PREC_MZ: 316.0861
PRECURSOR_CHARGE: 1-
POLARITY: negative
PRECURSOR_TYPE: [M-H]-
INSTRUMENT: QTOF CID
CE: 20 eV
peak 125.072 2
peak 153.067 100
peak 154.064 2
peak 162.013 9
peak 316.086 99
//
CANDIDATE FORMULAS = C16H16ClN3O2 (+0.9 ppm), C13H20Cl2F3N (+2.8 ppm), C11H16FN5O3S (-7.6 ppm), C9H21ClN3O5P (+8.3 ppm); 56 CHNOPSFCl formulas within 10 ppm
FORMULA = C16H16ClN3O2
RDBE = 10
GROUPS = amide; lactam; benzene ring; pyridine; aryl chloride
NAME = 3-chloro-N-{[(2R)-6-oxopiperidin-2-yl]methyl}quinoline-2-carboxamide
SMILES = O=C1CCCC(CNC(=O)c2nc3ccccc3cc2Cl)N1
